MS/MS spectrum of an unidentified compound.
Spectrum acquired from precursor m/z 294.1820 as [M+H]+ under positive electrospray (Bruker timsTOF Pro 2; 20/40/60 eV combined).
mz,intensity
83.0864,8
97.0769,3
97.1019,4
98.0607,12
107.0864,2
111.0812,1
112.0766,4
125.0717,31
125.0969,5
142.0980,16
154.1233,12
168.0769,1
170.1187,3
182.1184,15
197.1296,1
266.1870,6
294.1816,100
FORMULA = C15H23N3O3
GROUPS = imide
SMILES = CC(C)CC1(C)CC(=O)N(Cc2noc(C(C)C)n2)C1=O
NAME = 3-methyl-3-(2-methylpropyl)-1-{[5-(propan-2-yl)-1,2,4-oxadiazol-3-yl]methyl}pyrrolidine-2,5-dione
